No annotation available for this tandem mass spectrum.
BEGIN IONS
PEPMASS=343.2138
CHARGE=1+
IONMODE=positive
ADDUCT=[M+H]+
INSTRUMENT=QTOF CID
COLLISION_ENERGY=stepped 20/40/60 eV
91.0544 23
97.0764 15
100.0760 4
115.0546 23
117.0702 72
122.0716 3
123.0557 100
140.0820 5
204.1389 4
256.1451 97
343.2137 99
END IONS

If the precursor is [M+H]+, then M = 343.2138 - 1.0073 = 342.2065 Da.
The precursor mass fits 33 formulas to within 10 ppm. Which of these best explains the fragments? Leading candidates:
C16H27FN4O3 -0.6 ppm, 65%
C17H31N2O3P -2.1 ppm, 63%
C19H26N4O2 +2.8 ppm, 100%
C16H30N4O2S -7.1 ppm, 65%
C12H23FN10O +7.3 ppm, 100%
Equal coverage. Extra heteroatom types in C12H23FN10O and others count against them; C19H26N4O2 stands (+2.8 ppm, RDBE 9).
Fragment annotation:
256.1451 C15H18N3O+, loss of morpholine (C4H9NO)
140.0820 C6H10N3O+, loss of C13H17NO
123.0557 C6H7N2O+, loss of C13H20N2O
117.0702 C9H9+, loss of C10H18N4O2
115.0546 C9H7+, loss of C10H20N4O2
97.0764 C5H9N2+, loss of C14H18N2O2
91.0544 C7H7+, loss of C12H20N4O2; benzyl/tropylium
Answer: C19H26N4O2, c1(C(=O)NC(Cc2ccccc2)CN2CCOCC2)cc(C)nn1C
